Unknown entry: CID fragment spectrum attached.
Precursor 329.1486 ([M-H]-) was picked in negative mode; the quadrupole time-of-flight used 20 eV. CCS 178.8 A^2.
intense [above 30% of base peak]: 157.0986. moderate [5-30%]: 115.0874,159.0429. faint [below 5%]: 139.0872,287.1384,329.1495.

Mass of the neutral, [M-H]- basis: 329.1486 + 1.0073 = 330.1559 Da
formula_candidates=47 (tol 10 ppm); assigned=C16H21F3N2O2; error=+1.1 ppm; rdbe=6
Breaking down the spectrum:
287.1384 C14H18F3N2O-, loss of ketene (C2H2O)
159.0429 C8H6F3-, loss of C8H14N2O2
157.0986 C7H13N2O2-, loss of C9H7F3
139.0872 C7H11N2O-, loss of C9H9F3O
115.0874 C5H11N2O-, loss of C11H9F3O
Fragments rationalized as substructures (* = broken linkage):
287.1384 *NC(C(=O)NCCc1ccc(C(F)(F)F)cc1)C(C)C
159.0429 *Cc1ccc(C(F)(F)F)cc1
157.0986 *NC(=O)C(NC(C)=O)C(C)C
139.0872 *CCNC(=O)C(N*)C(C)C
Output: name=2-acetamido-3-methyl-N-{2-[4-(trifluoromethyl)phenyl]ethyl}butanamide; formula=C16H21F3N2O2; smiles=CC(=O)NC(C(=O)NCCc1ccc(C(F)(F)F)cc1)C(C)C
